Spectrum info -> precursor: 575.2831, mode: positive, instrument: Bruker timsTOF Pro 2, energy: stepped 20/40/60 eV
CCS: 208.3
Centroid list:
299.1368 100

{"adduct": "[2M+Na]+", "neutral_mass": "276.1474", "formula": "C15H20N2O3", "fragments": "299.1368 C15H20N2NaO3+"}
